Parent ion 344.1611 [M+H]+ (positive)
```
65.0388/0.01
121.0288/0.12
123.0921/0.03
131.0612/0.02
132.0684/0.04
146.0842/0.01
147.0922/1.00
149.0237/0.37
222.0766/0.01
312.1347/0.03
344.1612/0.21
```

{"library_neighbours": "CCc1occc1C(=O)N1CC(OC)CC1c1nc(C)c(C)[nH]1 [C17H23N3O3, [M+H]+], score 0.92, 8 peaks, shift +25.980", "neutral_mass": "343.1532", "candidate_formulas": "C11H21N9O2S (-0.2 ppm), C18H27ClFNS (+0.4 ppm), C9H23FN7O4P (+1.5 ppm), C18H21N3O4 (+1.8 ppm), C19H17N7 (-2.1 ppm); 50 CHNOPSFCl formulas within 10 ppm", "formula": "C18H21N3O4", "fragments": "312.1347 C17H18N3O3+, 149.0237 C8H5O3+, 147.0922 C9H11N2+, 132.0684 C8H8N2+, 121.0288 C7H5O2+", "rdbe": "10", "smiles": "COC1CC(c2nc(C)c(C)[nH]2)N(C(=O)c2ccc3c(c2)OCO3)C1", "instrument": "Bruker timsTOF Pro 2", "collision_energy": "stepped 20/40/60 eV", "ccs": "185.1"}
